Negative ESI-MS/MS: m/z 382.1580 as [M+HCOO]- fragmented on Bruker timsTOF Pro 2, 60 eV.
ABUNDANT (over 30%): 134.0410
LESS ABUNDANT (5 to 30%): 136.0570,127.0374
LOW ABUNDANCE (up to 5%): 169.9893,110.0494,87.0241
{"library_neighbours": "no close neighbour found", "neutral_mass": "337.1602", "formula": "C17H21F2N3O2", "fragments": "136.0570 C8H7FN-; 134.0410 C8H5FN-; 127.0374 C7H5F2-", "smiles": "C1(=O)CC(CNC(=O)NCCc2ccc(F)cc2F)CN1C1CC1"}
